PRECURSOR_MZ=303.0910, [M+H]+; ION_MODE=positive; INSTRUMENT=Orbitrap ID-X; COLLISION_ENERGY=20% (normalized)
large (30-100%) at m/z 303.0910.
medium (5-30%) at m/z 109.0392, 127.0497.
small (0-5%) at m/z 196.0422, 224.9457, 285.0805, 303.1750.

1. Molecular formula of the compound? C14H14N4O2S
2. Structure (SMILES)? COc1ccc(C)c2sc(NC(=O)c3ccn(C)n3)nc12
